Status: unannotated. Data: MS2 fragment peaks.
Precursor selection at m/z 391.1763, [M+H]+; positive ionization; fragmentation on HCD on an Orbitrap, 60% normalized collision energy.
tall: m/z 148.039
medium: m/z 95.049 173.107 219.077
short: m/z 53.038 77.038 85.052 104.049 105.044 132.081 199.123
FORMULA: C22H22N4O3
GROUPS: amide; benzene ring; pyrazole
SMILES: Cc1nn(CCNC(=O)Cn2c(=O)oc3ccccc32)c(C)c1-c1ccccc1
